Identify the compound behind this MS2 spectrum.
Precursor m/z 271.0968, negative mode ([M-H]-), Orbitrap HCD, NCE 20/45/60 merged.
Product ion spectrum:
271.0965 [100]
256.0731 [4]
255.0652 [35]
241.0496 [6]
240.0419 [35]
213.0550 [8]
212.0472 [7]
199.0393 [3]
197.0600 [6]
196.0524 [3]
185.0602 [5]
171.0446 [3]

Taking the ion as [M-H]-, the neutral mass is 271.0968 + 1.0073 = 272.1041 Da.
Tolerance 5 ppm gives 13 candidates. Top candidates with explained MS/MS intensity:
C16H16O4 -2.9 ppm, 100%
C7H18FN4O4P -3.3 ppm, 100%
C8H18ClFN4O3 -3.9 ppm, 91%
Parsimony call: C16H16O4 (-2.9 ppm, RDBE 9) beats C7H18FN4O4P, which covers the fragments equally but needs more heteroatom kinds.
Reading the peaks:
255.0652 C15H11O4-, loss of CH4
241.0496 C14H9O4-, loss of C2H6
240.0419 C14H8O4-, loss of C2H7
213.0550 C13H9O3-, loss of C3H6O
212.0472 C13H8O3-, loss of C3H7O
Fragment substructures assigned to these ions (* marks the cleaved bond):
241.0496 *Oc1cc(C=Cc2ccc(O)c(O)c2)cc(O*)c1
240.0419 *Oc1cc(C=Cc2ccc(O)c(O)c2)cc(O*)c1
Natural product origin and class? Shikimates and Phenylpropanoids / Stilbenoids
The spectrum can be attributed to 3'-Hydroxypterostilbene, C16H16O4, COc1cc(C=Cc2ccc(O)c(O)c2)cc(OC)c1.
